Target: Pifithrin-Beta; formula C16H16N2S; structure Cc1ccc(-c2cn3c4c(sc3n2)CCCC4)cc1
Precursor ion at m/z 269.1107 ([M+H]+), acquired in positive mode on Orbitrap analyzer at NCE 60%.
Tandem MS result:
Peak m/z  rel_int
79.0541   7
105.0698  6
115.0542  2
117.0573  4
117.0698  3
130.0652  3
131.0730  7
132.0808  2
157.0760  9
189.0482  5
214.0687  4
226.0562  4
227.0765  6
241.0795  100
242.0999  2
269.1107  31
